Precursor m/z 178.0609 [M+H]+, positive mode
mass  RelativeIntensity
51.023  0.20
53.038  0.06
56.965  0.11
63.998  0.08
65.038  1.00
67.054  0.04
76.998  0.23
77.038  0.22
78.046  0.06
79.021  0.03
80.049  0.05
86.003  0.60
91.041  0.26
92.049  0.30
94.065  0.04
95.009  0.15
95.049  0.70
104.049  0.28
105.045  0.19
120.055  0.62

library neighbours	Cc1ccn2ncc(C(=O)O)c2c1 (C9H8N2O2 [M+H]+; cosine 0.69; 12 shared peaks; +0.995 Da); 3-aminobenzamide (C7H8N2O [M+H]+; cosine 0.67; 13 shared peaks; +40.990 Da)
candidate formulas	C8H7N3O2 (-1.1 ppm)
formula	C8H7N3O2
rdbe	7
smiles	O=C(O)Cn1nnc2ccccc21
instrument	Orbitrap ID-X
collision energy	60% (normalized)
